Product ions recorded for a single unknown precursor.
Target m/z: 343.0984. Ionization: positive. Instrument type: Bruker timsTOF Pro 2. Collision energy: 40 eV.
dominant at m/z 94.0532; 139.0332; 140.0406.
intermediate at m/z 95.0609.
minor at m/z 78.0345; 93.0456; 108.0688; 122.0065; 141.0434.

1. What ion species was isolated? [M+H]+
2. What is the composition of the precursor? C15H15N6O2S+
3. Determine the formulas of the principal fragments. 140.0406 C6H8N2S+; 139.0332 C6H7N2S+; 95.0609 C5H7N2+; 94.0532 C5H6N2+
4. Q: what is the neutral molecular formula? C15H14N6O2S
5. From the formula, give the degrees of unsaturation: 12
6. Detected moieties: aniline nitrogen, thioether, benzene ring, pyridine
7. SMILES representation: n1(-c2ccc3c(c2)OCCO3)nnnc1SCc1ccnc(N)c1
